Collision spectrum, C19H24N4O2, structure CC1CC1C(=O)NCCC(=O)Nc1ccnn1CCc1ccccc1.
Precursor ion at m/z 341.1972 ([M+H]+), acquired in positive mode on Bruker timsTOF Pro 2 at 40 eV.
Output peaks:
{259.1553 : 3, 242.1287 : 4, 230.1294 : 3, 188.1187 : 22, 154.0871 : 4, 134.0970 : 12, 112.0760 : 5, 105.0702 : 100, 103.0547 : 6, 83.0494 : 56, 79.0546 : 5, 77.0388 : 4}
Collision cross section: 183.9
